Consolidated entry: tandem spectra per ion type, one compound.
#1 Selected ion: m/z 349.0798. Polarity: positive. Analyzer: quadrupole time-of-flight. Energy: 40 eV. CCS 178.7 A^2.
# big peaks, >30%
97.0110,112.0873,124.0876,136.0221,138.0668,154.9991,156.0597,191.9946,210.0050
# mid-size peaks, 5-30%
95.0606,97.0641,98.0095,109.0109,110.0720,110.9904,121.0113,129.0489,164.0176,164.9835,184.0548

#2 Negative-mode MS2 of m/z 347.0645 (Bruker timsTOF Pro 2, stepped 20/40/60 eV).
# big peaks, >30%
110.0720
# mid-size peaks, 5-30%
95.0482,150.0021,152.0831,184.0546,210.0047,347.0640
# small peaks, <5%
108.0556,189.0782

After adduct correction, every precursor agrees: 348.0725 from 349.0798 as [M+H]+; 348.0718 from 347.0645 as [M-H]-.
formula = C15H16N4O2S2
fragments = from the [M+H]+ precursor, 210.0050 C9H8NOS2+; 191.9946 C9H6NS2+; 138.0668 C6H8N3O+; 136.0221 C7H6NS+; 112.0873 C5H10N3+
smiles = Cc1cc(NC(=O)CSCc2cc(-c3cccs3)on2)n(C)n1
name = N-(1,3-dimethyl-1H-pyrazol-5-yl)-2-({[5-(thiophen-2-yl)-1,2-oxazol-3-yl]methyl}sulfanyl)acetamide
